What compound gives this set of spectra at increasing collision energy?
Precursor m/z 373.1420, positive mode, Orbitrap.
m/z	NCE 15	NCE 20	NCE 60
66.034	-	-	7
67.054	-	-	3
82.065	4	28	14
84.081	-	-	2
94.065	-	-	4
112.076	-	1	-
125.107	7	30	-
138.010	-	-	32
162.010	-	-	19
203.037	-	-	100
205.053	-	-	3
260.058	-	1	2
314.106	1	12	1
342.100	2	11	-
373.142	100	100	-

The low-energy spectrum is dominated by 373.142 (C19H22ClN4O2+), the high-energy spectrum by 203.037 (C11H8ClN2+).
1. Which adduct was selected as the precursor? [M+H]+
2. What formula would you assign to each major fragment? 342.100 C18H17ClN3O2+, 314.106 C17H17ClN3O+, 203.037 C11H8ClN2+, 125.107 C7H13N2+, 82.065 C5H8N+
3. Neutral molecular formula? C19H21ClN4O2
4. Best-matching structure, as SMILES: CNC(=O)C1CCN(C(=O)c2cc(C)nc(-c3ccc(Cl)cc3)n2)CC1
